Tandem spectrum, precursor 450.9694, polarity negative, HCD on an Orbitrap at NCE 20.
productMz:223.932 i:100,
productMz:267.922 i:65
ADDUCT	[M+Cl]-
CANDIDATE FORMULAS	C16H14Cl2N2O5S (-0.1 ppm), C18H5ClN8OS (+1.1 ppm), C11H17Cl2F2O8P (-1.5 ppm), C11H9Cl2F3N6O4 (-3.5 ppm), C12H13Cl2F2N4O4P (-4.7 ppm); 141 CHNOPSFCl formulas within 5 ppm
FORMULA	C16H14Cl2N2O5S
SMILES	NS(=O)(=O)c1cc(C(=O)OCCNC(=O)c2ccccc2)c(Cl)cc1Cl
